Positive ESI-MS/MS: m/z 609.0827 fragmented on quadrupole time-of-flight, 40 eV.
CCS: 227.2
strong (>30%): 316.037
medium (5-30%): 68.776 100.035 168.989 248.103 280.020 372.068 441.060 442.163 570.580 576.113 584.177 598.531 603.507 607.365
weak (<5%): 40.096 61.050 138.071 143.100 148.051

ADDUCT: [2M+Na]+
NEUTRAL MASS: 293.0470
FORMULA: C12H11N3O4S
SMILES: O=C(O)c1ccc2c(c1)CCN2S(=O)(=O)c1cnc[nH]1
